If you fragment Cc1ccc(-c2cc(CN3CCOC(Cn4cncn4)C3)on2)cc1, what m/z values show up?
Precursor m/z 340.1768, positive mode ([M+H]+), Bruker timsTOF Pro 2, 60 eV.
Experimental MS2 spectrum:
91.0549; 65 / 108.0562; 22 / 112.0764; 100 / 118.0658; 20 / 126.0668; 14 / 138.0672; 11 / 144.0819; 45 / 181.1091; 12
